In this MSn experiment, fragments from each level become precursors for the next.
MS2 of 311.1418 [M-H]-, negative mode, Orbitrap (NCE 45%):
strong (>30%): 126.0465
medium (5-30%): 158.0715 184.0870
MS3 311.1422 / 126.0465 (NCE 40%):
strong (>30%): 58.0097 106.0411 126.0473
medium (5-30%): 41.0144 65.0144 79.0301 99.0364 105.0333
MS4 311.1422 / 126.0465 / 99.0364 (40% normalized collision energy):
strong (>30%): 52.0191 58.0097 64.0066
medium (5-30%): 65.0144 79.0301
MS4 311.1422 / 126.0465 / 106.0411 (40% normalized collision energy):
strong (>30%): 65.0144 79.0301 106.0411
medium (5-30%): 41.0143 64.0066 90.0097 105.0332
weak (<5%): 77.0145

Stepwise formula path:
C16H16FN6-, minus C11H11N3 gives C5H5FN3-, minus CHN gives C4H4FN2-
C16H16FN6-, minus C11H11N3 gives C5H5FN3-, minus FH gives C5H4N3-
1. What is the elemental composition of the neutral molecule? C16H17FN6
2. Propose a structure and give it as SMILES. c1(N2CCN(c3nc4ccccc4[nH]3)CC2)ncnc(C)c1F
